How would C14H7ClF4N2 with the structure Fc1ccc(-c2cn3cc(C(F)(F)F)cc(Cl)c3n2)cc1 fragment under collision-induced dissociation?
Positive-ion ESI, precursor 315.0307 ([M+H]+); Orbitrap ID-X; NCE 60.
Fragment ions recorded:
below 5%: m/z 294.0171 [C14H6ClF3N2+]	288.0203	279.0548 [C14H7F4N2+]	268.0137	259.0479 [C14H6F3N2+]	253.0510	252.0433	89.0383
5-30%: m/z 295.0249 [C14H7ClF3N2+]	280.0623 [C14H8F4N2+]	260.0558 [C14H7F3N2+]	135.0478
above 30% of base peak: m/z 315.0311 [C14H8ClF4N2+]	109.0446 [C7H6F+]
